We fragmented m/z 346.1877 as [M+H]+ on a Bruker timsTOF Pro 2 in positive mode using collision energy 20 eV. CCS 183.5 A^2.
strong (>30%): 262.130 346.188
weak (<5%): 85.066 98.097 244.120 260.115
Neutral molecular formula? C17H23N5O3. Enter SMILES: C(=O)(N1CCC(Cn2c(-c3cnccn3)noc2=O)CC1)C(C)(C)C.
